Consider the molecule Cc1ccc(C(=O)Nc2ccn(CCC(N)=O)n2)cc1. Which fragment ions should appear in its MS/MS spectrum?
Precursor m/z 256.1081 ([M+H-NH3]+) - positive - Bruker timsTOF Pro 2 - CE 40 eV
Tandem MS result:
184.0872 29 C11H10N3+
119.0495 100 C8H7O+
110.0348 4 C4H4N3O+
91.0546 52 C7H7+
CCS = 158.4
